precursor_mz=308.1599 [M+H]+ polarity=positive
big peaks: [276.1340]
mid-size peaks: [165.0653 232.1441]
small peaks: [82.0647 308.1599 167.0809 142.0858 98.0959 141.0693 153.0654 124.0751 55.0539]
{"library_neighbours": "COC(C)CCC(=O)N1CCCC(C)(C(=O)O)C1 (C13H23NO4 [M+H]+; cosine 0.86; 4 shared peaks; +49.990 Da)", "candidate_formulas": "C13H23F2N3OS (-1.2 ppm), C15H21N3O4 (-1.9 ppm), C16H22FN3S (+2.5 ppm); 9 CHNOPSFCl formulas within 5 ppm", "formula": "C15H21N3O4", "neutral_losses": "CH4O (methanol) to 276.1340", "smiles": "C1CC(CNC(=O)c2cc(C3CC3)on2)CCN1C(=O)OC", "instrument": "Orbitrap ID-X", "collision_energy": "NCE 20%"}
